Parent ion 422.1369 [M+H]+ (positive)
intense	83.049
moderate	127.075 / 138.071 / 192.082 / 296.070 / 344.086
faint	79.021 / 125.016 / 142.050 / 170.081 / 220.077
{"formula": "C19H23N3O6S", "precursor_ion": "C19H24N3O6S+", "fragments": "296.070 C12H14N3O4S+, 170.081 C8H12NO3+, 142.050 C6H8NO3+, 127.075 C7H11O2+, 83.049 C5H7O+", "class": "Organoheterocyclic compounds > Azaspirodecane derivatives", "name": "8-{3-[2-(4-METHYLBENZENESULFONYL)ETHYL]-1,2,4-OXADIAZOLE-5-CARBONYL}-1,4-DIOXA-8-AZASPIRO[4.5]DECANE", "smiles": "Cc1ccc(S(=O)(=O)CCc2noc(C(=O)N3CCC4(CC3)OCCO4)n2)cc1", "instrument": "Orbitrap ID-X", "collision_energy": "NCE 30"}
